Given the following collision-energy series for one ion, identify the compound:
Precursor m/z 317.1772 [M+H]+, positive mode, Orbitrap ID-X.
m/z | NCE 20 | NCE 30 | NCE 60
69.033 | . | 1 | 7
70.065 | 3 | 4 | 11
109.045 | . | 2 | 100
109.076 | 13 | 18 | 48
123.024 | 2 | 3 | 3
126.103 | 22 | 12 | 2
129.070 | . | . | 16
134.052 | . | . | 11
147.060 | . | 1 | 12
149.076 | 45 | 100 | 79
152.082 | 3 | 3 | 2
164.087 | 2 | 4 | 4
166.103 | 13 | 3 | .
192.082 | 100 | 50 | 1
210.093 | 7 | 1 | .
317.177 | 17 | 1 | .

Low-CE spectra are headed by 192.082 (C11H11FNO+); high-CE spectra are headed by 109.045 (C7H6F+).
Elemental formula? C17H21FN4O
Write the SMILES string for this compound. Cn1cc(CCNC(=O)N2CCCC2c2ccc(F)cc2)cn1
Name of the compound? 2-(4-fluorophenyl)-N-[2-(1-methyl-1H-pyrazol-4-yl)ethyl]pyrrolidine-1-carboxamide
